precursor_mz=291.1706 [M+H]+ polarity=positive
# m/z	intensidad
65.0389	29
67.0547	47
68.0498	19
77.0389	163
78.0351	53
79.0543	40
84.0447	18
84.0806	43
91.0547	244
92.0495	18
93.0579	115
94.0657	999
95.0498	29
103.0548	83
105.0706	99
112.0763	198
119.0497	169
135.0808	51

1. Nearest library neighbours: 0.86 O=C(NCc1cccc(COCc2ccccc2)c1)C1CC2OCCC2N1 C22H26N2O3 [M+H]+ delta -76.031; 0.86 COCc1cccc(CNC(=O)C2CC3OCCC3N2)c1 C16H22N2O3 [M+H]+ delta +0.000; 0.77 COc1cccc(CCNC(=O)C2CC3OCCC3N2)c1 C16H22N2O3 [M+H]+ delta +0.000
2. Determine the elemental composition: C16H22N2O3
3. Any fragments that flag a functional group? 91.0547 = benzyl/tropylium, 77.0389 = phenyl
4. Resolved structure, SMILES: COCc1ccc(CNC(=O)C2CC3OCCC3N2)cc1
5. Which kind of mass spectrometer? Bruker timsTOF Pro 2
6. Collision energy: 60 eV
7. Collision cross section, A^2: 176.2
